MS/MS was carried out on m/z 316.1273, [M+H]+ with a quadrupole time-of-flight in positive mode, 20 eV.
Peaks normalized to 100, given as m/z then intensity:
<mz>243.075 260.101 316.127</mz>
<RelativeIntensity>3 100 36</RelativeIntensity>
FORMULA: C14H16F3N3O2
FRAGMENTS: 260.101 C11H13F3N3O+
GROUPS: amide; pyridine; pyrrolidine; trifluoromethyl
SMILES: CCC(=O)N1CCC(NC(=O)c2ccncc2C(F)(F)F)C1
